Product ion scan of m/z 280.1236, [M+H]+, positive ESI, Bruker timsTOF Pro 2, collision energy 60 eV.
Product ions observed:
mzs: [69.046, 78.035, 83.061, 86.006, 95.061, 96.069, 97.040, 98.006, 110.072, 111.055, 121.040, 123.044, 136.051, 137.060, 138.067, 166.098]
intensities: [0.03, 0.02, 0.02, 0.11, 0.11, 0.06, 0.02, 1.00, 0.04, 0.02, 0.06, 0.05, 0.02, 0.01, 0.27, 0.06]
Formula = C12H17N5OS
Groups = urea, pyrazole, thiazole
Smiles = CCn1nc(C)c(NC(=O)NCc2nccs2)c1C
